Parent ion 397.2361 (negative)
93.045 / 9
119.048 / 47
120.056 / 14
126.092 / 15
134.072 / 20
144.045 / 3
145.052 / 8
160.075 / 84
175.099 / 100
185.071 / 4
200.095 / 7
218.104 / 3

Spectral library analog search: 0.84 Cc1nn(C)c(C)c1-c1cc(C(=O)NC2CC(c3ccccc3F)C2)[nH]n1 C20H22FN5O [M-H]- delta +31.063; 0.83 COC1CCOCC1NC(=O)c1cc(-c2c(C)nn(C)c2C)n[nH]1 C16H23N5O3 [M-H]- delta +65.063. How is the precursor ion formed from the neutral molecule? [M-H]-. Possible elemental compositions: C21H30N6O2 (+0.9 ppm), C17H36ClFN4O3 (-6.6 ppm), C18H31F5N4 (-8.8 ppm); 53 CHNOPSFCl formulas within 10 ppm. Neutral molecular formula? C21H30N6O2. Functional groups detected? amide, pyrrolidine, pyrazole. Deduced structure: Cc1nn(C)c(C)c1-c1cc(C(=O)NC2CCN(C(=O)C3CCCCC3)C2)[nH]n1. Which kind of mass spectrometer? Bruker timsTOF Pro 2. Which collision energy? 60 eV. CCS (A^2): 218.2.
